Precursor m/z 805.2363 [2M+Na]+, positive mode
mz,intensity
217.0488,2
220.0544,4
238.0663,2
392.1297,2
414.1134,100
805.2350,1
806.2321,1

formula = C20H19F2NO5
smiles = O=C(O)CCN(Cc1cccc(F)c1F)C(=O)Cc1ccc2c(c1)OCCO2
name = 3-{N-[(2,3-difluorophenyl)methyl]-2-(2,3-dihydro-1,4-benzodioxin-6-yl)acetamido}propanoic acid
instrument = Bruker timsTOF Pro 2
collision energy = 20/40/60 eV combined
ccs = 263.3
